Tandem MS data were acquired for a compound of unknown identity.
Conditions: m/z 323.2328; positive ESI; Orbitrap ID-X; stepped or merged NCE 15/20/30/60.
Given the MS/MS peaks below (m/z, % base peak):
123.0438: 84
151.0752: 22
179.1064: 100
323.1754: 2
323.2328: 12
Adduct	[M+H]+
Formula	C18H30N2O3
Groups	secondary amine, tertiary amine, benzene ring, morpholine
Smiles	CCOc1ccc(CNCCCN2CCOCC2)cc1OCC
